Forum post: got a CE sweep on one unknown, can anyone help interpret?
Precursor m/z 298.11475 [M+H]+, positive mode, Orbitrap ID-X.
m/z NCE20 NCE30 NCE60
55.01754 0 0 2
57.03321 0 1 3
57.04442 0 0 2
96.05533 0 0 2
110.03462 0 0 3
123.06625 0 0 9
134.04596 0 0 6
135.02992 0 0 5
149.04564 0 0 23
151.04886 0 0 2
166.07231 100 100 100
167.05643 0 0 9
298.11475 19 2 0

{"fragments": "166.07231 C6H8N5O+; 149.04564 C6H5N4O+", "formula": "C11H15N5O5", "class": "Purine nucleosides", "np_class": "Carbohydrates > Nucleosides", "name": "Spongosine", "smiles": "COc1nc(N)c2ncn(C3OC(CO)C(O)C3O)c2n1", "reported_from": "Vibrio harveyi"}
